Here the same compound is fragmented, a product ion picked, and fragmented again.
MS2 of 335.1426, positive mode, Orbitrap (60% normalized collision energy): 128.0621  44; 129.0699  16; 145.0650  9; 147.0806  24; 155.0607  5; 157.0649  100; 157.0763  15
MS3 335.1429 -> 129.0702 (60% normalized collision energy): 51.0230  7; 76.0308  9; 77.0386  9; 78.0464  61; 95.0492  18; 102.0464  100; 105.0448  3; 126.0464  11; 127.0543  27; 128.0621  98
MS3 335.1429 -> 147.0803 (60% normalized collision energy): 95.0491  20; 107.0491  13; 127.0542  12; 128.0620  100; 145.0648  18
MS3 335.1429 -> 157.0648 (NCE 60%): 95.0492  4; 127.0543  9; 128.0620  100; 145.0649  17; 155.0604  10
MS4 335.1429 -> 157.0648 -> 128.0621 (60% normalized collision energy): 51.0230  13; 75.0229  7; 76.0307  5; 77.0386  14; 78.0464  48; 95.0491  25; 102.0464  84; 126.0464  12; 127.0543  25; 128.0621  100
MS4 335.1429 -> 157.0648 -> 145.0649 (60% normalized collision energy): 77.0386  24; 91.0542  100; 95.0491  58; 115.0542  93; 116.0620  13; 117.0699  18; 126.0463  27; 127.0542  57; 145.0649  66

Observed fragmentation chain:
C17H23N2O3S+ -(C7H14N2O3S)-> C10H9+
C17H23N2O3S+ -(C6H14N2O2S)-> C11H9O+ -(CHO)-> C10H8+
C17H23N2O3S+ -(C6H14N2O2S)-> C11H9O+ -(C)-> C10H9O+
Adduct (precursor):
[M+H]+
Assigned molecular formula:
C17H22N2O3S
Deduced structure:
CNS(=O)(=O)C1CCN(C(=O)c2ccc3c(c2)CCC=C3)CC1
